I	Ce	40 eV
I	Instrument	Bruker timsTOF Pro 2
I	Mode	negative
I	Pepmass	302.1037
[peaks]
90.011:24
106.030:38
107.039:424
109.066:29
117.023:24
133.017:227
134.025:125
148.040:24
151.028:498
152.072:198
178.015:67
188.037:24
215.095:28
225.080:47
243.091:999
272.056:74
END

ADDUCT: [M-H]-
FORMULA: C16H17NO5
SMILES: CCCc1occc1C(=O)Nc1ccc(C(=O)O)cc1OC
NAME: 3-methoxy-4-(2-propylfuran-3-amido)benzoic acid
